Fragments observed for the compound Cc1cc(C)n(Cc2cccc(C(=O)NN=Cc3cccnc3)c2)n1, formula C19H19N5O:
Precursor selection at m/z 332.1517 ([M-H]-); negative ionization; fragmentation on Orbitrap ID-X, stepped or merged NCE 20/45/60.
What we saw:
MZ = 41.9980 | intensity = 23
MZ = 95.0608 | intensity = 27
MZ = 102.0343 | intensity = 2
MZ = 116.0499 | intensity = 5
MZ = 118.0292 | intensity = 7
MZ = 209.0836 | intensity = 2
MZ = 210.1027 | intensity = 13
MZ = 304.1445 | intensity = 8
MZ = 332.1507 | intensity = 100
